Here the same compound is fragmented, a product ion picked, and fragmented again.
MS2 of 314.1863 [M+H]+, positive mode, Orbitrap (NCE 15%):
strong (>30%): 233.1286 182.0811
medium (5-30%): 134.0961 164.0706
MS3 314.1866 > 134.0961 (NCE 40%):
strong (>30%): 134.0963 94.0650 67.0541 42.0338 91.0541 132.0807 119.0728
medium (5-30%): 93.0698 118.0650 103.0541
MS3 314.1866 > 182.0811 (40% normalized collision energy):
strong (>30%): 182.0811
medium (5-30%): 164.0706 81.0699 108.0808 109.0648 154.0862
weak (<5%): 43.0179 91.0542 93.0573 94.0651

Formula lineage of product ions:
C18H24N3O2+ -(C9H12N2O2)-> C9H12N+
{"formula": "C18H23N3O2", "smiles": "CCc1[nH]c(=O)c(C(=O)N2CCCC2c2cccn2C)cc1C"}
